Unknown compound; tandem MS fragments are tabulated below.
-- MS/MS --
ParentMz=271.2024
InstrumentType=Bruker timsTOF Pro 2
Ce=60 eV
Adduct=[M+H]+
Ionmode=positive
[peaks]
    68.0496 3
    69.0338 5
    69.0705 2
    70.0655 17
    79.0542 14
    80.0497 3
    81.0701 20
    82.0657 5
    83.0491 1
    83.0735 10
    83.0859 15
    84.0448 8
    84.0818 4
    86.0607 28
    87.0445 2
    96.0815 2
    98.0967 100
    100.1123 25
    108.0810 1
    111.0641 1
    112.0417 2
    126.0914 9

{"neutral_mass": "270.1943", "formula": "C14H26N2O3", "smiles": "CC(C)OC(=O)CCCNC(=O)N1CCCCCC1"}
